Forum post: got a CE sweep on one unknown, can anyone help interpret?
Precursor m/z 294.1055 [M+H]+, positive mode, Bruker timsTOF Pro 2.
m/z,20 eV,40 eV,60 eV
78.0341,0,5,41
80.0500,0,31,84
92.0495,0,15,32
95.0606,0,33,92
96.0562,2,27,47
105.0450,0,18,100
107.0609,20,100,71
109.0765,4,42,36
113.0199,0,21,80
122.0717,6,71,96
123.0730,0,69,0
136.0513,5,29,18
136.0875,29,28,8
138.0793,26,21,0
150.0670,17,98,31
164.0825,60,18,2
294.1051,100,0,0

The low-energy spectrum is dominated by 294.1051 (C14H14F2N3O2+), the high-energy spectrum by 105.0450 (C6H5N2+).
Peak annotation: 136.0875 C7H10N3+; 122.0717 C6H8N3+; 113.0199 C6H3F2+; 109.0765 C6H9N2+; 107.0609 C6H7N2+; 105.0450 C6H5N2+; 96.0562 C4H6N3+; 95.0606 C5H7N2+. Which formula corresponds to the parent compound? C14H13F2N3O2. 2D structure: c1[nH]nc(NC(=O)COc2ccc(F)c(F)c2)c1C1CC1.
